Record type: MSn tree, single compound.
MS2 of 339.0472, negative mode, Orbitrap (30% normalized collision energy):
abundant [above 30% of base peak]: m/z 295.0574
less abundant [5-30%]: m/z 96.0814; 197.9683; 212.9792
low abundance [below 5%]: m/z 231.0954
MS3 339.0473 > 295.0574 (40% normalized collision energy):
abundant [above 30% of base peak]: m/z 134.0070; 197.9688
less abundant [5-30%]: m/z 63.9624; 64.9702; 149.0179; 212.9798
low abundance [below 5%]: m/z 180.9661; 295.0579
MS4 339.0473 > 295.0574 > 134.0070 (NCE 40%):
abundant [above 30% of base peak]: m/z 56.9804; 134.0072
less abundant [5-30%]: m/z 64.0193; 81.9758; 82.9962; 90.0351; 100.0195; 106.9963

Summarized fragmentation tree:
C14H15N2O4S2- -(CO2)-> C13H15N2O2S2- -(C6H11NO2S)-> C7H4NS-
Precursor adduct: [M-H]-. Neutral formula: C14H16N2O4S2. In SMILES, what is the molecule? CCC1C(C(=O)O)CCN1S(=O)(=O)c1cnc2ccsc2c1.
